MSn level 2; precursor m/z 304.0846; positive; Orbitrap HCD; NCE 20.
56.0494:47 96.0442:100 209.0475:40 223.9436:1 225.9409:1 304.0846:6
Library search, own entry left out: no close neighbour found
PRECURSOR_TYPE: [M+H]+
What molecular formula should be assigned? C15H14ClN3O2
Total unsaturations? 10
Can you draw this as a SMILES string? N(C(=O)N1CC(Oc2ccncc2)C1)c1ccccc1Cl
